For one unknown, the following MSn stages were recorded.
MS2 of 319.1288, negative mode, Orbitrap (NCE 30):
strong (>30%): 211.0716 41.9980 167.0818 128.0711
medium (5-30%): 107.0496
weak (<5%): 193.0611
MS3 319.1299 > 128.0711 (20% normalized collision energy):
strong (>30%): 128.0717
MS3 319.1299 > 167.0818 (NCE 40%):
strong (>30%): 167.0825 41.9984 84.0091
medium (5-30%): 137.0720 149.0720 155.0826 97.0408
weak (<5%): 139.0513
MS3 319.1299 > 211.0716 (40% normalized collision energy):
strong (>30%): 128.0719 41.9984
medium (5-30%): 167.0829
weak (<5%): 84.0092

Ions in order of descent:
C16H19N2O5- -(C10H9NO3)-> C6H10NO2-
C16H19N2O5- -(C8H8O3)-> C8H11N2O2-
C16H19N2O5- -(C7H8O)-> C9H11N2O4-
Precursor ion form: [M-H]-. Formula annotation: C16H20N2O5. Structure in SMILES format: CC1(C(=O)O)CCCN1C(=O)CNC(=O)OCc1ccccc1.
